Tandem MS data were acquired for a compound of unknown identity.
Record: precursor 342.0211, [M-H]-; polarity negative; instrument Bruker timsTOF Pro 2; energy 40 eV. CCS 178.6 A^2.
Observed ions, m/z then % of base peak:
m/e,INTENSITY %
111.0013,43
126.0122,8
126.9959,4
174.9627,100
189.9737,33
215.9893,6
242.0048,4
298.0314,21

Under [M-H]-, neutral M equals 342.0211 + 1.0073 = 343.0284 Da.
Formula: C14H14ClNO5S, +0.7 ppm, RDBE 8 (one of 113 candidates at 10 ppm).
Consistent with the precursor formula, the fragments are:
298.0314 C13H13ClNO3S-, loss of carbon dioxide (CO2)
242.0048 C10H9ClNO2S-, loss of C4H4O3
215.9893 C8H7ClNO2S-, loss of C6H6O3
189.9737 C6H5ClNO2S-, loss of C8H8O3
174.9627 C6H4ClO2S-, loss of C8H9NO3
126.9959 C6H4ClO-, loss of C8H9NO4S
111.0013 C6H4Cl-, loss of C8H9NO5S
Solution: rac-3-chloro-4-{[(1R,2S,4R,5R,6S)-8-oxatricyclo[3.2.1.0,2,4]octan-6-yl]sulfamoyl}benzoic acid (C14H14ClNO5S), SMILES C1(NS(=O)(=O)c2ccc(C(=O)O)cc2Cl)CC2OC1C1CC21.
FYI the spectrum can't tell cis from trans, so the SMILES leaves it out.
